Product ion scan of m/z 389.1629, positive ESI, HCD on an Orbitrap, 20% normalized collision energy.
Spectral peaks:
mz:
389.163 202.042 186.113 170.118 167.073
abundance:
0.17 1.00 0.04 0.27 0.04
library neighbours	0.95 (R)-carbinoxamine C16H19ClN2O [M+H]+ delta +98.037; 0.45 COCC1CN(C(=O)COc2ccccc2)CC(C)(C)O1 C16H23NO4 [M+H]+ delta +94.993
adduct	[M+H]+
formula	C21H25ClN2O3
fragments	202.042 C12H9ClN+, 186.113 C9H16NO3+, 170.118 C9H16NO2+, 167.073 C12H9N+
rdbe	10
class	Benzenoids > Benzene and substituted derivatives > Benzylethers
name	Bepotastine
smiles	O=C(O)CCCN1CCC(OC(c2ccc(Cl)cc2)c2ccccn2)CC1
